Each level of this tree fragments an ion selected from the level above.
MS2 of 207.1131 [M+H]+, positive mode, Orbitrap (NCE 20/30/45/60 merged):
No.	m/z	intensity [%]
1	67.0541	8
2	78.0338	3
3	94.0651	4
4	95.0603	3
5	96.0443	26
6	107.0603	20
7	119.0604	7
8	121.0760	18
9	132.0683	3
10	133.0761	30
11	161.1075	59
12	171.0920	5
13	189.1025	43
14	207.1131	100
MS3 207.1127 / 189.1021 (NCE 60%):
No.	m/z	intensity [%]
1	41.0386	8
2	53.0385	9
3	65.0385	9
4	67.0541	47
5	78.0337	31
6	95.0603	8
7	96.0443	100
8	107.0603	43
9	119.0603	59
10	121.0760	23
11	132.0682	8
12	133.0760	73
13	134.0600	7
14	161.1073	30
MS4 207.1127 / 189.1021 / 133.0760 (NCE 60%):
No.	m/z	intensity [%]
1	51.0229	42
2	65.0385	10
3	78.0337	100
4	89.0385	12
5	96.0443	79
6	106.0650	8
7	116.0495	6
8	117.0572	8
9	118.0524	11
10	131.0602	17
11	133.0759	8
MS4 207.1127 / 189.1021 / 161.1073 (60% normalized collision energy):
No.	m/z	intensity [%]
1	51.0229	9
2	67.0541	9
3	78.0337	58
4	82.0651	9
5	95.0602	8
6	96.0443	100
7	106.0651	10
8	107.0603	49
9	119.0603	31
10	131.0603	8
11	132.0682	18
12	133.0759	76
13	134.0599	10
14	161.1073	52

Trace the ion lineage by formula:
C11H15N2O2+, minus H2O gives C11H13N2O+, minus C3H4O gives C8H9N2+
C11H15N2O2+, minus H2O gives C11H13N2O+, minus CO gives C10H13N2+
1. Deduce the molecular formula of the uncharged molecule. C11H14N2O2
2. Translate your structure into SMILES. O=C(O)C1CCCN(c2ccccn2)C1
